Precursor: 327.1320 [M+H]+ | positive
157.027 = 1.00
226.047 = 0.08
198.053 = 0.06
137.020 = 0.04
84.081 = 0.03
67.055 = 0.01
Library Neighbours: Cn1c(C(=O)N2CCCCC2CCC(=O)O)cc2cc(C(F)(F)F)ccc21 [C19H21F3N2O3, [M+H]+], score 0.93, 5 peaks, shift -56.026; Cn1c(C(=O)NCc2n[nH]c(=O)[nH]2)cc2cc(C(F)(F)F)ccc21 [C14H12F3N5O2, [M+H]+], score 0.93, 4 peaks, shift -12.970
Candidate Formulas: C16H17F3N2O2 (+1.6 ppm), C19H19FN2S (-1.8 ppm), C14H22F3O3P (-3.5 ppm), C18H24ClFS (-7.4 ppm); 54 CHNOPSFCl formulas within 10 ppm
Formula: C16H17F3N2O2
Fragments: 226.047 C11H7F3NO+; 198.053 C10H7F3N+
Diagnostic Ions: 84.081 = tetrahydropyridinium (piperidine type)
Smiles: Cn1c(C(=O)N2CCCC(O)C2)cc2cc(C(F)(F)F)ccc21
Instrument: Bruker timsTOF Pro 2
Collision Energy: 60 eV
Ccs: 173.7
